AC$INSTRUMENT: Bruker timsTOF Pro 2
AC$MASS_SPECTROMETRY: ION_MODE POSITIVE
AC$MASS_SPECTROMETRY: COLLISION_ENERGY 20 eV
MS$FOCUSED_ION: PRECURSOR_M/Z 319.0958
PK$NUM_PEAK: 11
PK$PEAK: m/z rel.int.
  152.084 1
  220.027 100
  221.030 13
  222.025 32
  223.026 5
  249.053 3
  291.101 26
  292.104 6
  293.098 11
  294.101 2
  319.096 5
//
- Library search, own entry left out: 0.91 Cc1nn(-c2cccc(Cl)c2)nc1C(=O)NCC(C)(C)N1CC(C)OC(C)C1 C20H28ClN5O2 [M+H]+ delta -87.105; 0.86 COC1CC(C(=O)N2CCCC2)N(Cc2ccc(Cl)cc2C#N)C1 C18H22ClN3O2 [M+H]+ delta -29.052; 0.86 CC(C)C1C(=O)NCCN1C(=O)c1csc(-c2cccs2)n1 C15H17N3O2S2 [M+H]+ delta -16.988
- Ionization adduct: [M+H-NH3]+
- Calc. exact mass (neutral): 335.1149
- Give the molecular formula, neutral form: C15H18ClN5O2
- Major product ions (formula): 291.101 C14H16ClN4O+; 220.027 C10H7ClN3O+
- Which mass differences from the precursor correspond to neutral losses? CO (carbon monoxide) to 291.101
- SMILES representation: Cc1nn(-c2cccc(Cl)c2)nc1C(=O)N(CC(N)=O)C(C)C
- What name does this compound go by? 2-{1-[2-(3-chlorophenyl)-5-methyl-2H-1,2,3-triazol-4-yl]-N-(propan-2-yl)formamido}acetamide
